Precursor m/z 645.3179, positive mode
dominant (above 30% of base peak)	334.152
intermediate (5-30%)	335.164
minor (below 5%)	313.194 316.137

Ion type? [2M+Na]+
Deduce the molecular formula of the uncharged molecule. C18H21N3O2
double_bond_equivalents: 10
Instrument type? Bruker timsTOF Pro 2
Energy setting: 60 eV
Collision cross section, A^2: 252.1
